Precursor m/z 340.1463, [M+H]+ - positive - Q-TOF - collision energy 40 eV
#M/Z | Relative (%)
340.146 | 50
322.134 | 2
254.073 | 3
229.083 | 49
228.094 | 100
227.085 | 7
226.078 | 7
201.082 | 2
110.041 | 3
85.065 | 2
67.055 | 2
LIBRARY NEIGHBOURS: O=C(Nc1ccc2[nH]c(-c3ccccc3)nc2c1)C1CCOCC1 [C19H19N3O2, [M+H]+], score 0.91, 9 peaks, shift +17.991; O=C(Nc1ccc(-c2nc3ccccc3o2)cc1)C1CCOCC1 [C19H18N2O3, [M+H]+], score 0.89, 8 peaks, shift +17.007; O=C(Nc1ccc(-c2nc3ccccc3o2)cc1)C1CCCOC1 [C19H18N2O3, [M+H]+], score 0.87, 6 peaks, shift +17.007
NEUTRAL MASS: 339.1383
FORMULA: C19H18FN3O2
GROUPS: amide, benzene ring, imidazole, aryl fluoride
SMILES: O=C(Nc1ccc(-c2nc3cc(F)ccc3[nH]2)cc1)C1CCOCC1
